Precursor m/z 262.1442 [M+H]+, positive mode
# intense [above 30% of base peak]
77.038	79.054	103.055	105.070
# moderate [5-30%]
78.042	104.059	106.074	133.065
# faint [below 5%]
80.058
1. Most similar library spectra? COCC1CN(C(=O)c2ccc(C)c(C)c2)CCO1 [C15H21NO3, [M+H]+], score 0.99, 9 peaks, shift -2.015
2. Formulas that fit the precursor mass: C15H19NO3 (+1.6 ppm), C13H21F2NS (+2.5 ppm), C10H20ClN5O (+4.9 ppm); 9 CHNOPSFCl formulas within 10 ppm
3. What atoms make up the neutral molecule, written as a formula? C15H19NO3
4. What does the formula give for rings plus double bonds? 7
5. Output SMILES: Cc1ccc(C(=O)N2CCC(C)(C(=O)O)C2)cc1C
6. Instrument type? Bruker timsTOF Pro 2
7. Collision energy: 60 eV
8. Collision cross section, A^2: 161.7
